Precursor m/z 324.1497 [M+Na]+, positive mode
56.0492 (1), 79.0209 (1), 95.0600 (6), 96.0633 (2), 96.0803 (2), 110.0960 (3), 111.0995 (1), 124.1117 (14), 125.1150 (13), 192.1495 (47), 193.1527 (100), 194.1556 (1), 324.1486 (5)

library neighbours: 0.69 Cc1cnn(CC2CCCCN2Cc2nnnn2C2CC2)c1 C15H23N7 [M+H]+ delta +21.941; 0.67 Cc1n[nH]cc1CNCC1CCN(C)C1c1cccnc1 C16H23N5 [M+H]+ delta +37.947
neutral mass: 301.1613
formula: C17H23N3S
precursor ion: C17H23N3NaS+
fragments: 95.0600 C5H7N2+
rdbe: 8
smiles: Cc1nc(C)c(CN2CCN(Cc3ccccc3)CC2)s1
name: 1-benzyl-4-[(2,4-dimethyl-1,3-thiazol-5-yl)methyl]piperazine
instrument: Orbitrap ID-X
collision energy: stepped or merged NCE 15/20/60
